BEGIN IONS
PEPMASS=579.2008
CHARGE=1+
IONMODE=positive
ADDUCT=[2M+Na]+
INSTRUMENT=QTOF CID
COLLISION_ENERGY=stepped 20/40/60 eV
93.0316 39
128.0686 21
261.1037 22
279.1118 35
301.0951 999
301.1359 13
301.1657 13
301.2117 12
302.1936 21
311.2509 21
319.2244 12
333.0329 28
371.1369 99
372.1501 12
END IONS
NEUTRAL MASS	278.1055
FORMULA	C17H14N2O2
FRAGMENTS	301.0951 C17H14N2NaO2+
SMILES	Cc1ccc(NC(=O)c2nccc3ccccc23)cc1O
NAME	N-(3-hydroxy-4-methylphenyl)isoquinoline-1-carboxamide
